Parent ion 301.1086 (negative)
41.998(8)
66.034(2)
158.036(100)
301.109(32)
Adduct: [M-H]-
Neutral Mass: 302.1168
Formula: C18H14N4O
Precursor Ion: C18H13N4O-
Fragments: 158.036 C8H4N3O-, 41.998 CNO-
Diagnostic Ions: 41.998 = cyanate
Smiles: O=C(Nc1nc2ccccc2[nH]1)c1cccc(-n2cccc2)c1
Name: MKI-1
Instrument: Orbitrap ID-X, MSn scans merged into one pseudo-MS2
Collision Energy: stepped or merged NCE 20/40/45/60
